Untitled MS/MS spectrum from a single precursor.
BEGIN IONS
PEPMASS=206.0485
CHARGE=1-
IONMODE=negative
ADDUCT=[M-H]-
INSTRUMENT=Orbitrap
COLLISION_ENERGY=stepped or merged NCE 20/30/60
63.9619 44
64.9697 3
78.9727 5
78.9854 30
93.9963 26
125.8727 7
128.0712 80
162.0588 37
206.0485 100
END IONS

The [M-H]- assignment implies a neutral mass of 206.0485 + 1.0073 = 207.0558 Da.
5 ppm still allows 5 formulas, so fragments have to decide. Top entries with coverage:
C10H10ClN3 -2.6 ppm, 0%
C7H13NO4S -3.6 ppm, 97%
C5H7F2N5O2 -4.9 ppm, 16%
Second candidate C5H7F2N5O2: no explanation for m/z 128.0712. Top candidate C7H13NO4S: C6H10NO2-.
Fragment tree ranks C7H13NO4S first (-3.6 ppm, RDBE 2).
Identify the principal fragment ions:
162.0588 C6H12NO2S-, loss of carbon dioxide (CO2)
128.0712 C6H10NO2-, loss of CH2O2S
93.9963 CH4NO2S-, loss of C6H8O2
78.9854 CH3O2S-, loss of C6H9NO2
78.9727 HNO2S-, loss of C7H11O2
63.9619 O2S-, loss of C7H12NO2
Suggested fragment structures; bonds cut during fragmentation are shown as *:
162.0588 *C1CCN(S(C)(=O)=O)CC1
128.0712 *N1CCC(C(=O)O)CC1
93.9963 *N(*)S(C)(=O)=O
78.9854 *S(C)(=O)=O
The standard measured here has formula C7H13NO4S and structure C1CC(C(=O)O)CCN1S(C)(=O)=O.
